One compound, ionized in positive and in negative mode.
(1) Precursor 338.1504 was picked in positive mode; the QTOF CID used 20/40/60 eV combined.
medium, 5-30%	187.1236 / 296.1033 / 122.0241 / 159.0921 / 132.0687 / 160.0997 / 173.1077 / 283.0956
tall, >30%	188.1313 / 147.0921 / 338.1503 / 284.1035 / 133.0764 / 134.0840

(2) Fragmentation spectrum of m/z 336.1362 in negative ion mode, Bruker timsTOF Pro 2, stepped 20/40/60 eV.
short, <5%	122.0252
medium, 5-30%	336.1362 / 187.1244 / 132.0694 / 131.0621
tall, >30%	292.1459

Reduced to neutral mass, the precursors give 337.1431 from 338.1504 as [M+H]+, 337.1435 from 336.1362 as [M-H]-.
1. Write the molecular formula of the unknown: C19H19N3O3
2. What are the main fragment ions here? from the [M+H]+ precursor, 284.1035 C15H14N3O3+; 188.1313 C12H16N2+; 147.0921 C9H11N2+; 134.0840 C8H10N2+; 133.0764 C8H9N2+
3. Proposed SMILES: c1nc(C(=O)N2CCN(CC3CC3)c3ccccc32)ccc1C(=O)O
